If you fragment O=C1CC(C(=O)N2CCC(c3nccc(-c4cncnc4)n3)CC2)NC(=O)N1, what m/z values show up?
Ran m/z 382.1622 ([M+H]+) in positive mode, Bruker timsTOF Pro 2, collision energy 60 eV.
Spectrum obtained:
Major (30-100%): 136.0776; 225.1172; 275.1222
Minor (0-5%): 252.1184
